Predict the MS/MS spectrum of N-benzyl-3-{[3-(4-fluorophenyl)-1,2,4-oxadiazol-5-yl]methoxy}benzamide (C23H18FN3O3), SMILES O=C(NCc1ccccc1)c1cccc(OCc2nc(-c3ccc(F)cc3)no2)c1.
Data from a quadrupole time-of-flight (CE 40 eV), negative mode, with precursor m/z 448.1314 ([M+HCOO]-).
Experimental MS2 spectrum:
# m/z (Th),abundance
93.0347,0.03
174.0199,0.05
190.0387,0.05
224.0714,0.07
226.0876,1.00
236.0731,0.05
238.0875,0.05
251.0831,0.06
253.0990,0.12
265.0745,0.76
281.0936,0.07
293.0620,0.06
384.1146,0.03
Ion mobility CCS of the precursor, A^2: 212.2
